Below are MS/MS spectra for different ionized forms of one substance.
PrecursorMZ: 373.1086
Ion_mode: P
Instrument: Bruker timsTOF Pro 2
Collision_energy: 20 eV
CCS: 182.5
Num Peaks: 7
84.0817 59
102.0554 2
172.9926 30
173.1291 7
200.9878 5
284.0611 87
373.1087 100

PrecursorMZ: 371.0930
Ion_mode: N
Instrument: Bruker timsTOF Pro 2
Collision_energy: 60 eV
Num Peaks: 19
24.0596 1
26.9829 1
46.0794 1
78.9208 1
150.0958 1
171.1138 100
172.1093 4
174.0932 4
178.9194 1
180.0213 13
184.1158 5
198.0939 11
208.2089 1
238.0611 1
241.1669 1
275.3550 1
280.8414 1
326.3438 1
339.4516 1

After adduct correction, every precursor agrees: 372.1013 from 373.1086 as [M+H]+, 372.1003 from 371.0930 as [M-H]-.
Q: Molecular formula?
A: C17H22Cl2N2O3
Q: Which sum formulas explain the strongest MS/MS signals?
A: from the [M+H]+ precursor, 284.0611 C14H16Cl2NO+, 200.9878 C9H7Cl2O+, 173.1291 C8H17N2O2+, 172.9926 C8H7Cl2+, 84.0817 C5H10N+
Q: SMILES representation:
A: CC(C(=O)N1CCC(N(C)CC(=O)O)CC1)c1c(Cl)cccc1Cl
